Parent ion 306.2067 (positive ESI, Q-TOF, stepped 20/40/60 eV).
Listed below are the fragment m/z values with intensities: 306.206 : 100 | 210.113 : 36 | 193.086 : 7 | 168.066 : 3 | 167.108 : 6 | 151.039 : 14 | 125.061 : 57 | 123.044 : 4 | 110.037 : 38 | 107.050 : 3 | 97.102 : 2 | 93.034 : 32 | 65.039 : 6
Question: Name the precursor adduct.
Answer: [M+H]+
Question: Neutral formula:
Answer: C18H27NO3
Question: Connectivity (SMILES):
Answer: CCCOc1ccc(C(=O)NC2CCCCCC2)cc1OC
Question: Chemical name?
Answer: N-cycloheptyl-3-methoxy-4-propoxybenzamide
